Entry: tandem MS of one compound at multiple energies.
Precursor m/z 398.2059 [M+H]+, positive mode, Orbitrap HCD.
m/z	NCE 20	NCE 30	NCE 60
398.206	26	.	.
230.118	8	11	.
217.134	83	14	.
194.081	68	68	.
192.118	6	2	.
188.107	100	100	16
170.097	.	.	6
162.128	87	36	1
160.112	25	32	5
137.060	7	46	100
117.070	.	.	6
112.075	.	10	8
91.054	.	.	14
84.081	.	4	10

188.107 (C12H14NO+) is most intense at low collision energy but is overtaken by 137.060 (C8H9O2+) at high collision energy.
formula: C22H27N3O4
smiles: c1cccc(CC2CCCN2C(=O)NCc2ccc(OCC(N)=O)c(OC)c2)c1
name: 2-benzyl-N-{[4-(carbamoylmethoxy)-3-methoxyphenyl]methyl}pyrrolidine-1-carboxamide
